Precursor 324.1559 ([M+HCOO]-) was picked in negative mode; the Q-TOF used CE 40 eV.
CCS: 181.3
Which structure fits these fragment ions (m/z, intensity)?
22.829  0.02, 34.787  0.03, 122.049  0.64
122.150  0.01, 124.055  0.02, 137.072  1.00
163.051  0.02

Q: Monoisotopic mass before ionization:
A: 279.1583
Q: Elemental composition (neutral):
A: C14H21N3O3
Q: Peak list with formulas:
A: 137.072 C7H9N2O-; 122.049 C6H6N2O-
Q: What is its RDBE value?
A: 6
Q: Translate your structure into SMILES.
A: Cc1cc(=O)n(C)cc1NC(=O)NC(C)C1CCCO1
